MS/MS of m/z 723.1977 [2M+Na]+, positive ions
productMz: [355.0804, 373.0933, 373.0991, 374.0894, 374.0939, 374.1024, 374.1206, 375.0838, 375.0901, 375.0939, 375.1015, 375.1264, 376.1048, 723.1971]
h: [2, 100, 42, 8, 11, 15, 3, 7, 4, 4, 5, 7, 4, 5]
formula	C15H18N4O4S
precursor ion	C30H36N8NaO8S2+
instrument	Bruker timsTOF Pro 2
collision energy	20 eV
ccs	249.9
